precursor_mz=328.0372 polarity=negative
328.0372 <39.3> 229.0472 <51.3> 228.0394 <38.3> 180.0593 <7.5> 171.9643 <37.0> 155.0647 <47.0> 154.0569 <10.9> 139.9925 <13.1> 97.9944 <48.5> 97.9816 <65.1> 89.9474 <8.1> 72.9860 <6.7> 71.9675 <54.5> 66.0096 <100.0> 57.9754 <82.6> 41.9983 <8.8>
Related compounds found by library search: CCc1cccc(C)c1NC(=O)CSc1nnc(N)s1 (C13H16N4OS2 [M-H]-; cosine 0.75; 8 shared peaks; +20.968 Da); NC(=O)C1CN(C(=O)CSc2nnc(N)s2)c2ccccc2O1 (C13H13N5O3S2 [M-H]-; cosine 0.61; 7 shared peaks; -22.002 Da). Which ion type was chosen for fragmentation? [M-H]-. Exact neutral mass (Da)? 329.0439. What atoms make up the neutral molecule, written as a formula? C11H15N5OS3. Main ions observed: 229.0472 C9H13N2OS2-; 171.9643 C4H2N3OS2-; 155.0647 C7H11N2S-; 154.0569 C7H10N2S-; 97.9944 C3H2N2S-; 97.9816 C2N3S-; 71.9675 C2OS-; 57.9754 CNS-. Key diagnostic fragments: 41.9983 = cyanate. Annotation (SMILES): CC(C)(C)c1csc(NC(=O)CSc2nnc(N)s2)n1. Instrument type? Orbitrap ID-X, MSn scans merged into one pseudo-MS2. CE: NCE 20/30/40/60 merged.
